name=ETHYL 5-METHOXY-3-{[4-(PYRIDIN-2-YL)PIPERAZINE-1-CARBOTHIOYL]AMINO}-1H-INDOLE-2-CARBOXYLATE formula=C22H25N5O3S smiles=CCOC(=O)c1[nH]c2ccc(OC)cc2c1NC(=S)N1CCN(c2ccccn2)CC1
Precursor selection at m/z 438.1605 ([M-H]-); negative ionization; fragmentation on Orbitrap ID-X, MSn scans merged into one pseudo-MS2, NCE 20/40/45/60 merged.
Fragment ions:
ABUNDANT (30-100%): 377.095, 438.160 [C22H24N5O3S-], 260.026, 156.033 [C9H4N2O-], 188.005, 143.025
LESS ABUNDANT (5-30%): 392.118 [C20H18N5O2S-], 230.987, 57.975 [CNS-], 275.049 [C13H11N2O3S-], 203.028 [C10H7N2OS-], 128.038, 345.123, 186.997, 93.045 [C5H5N2-], 115.030 [C7H3N2-]
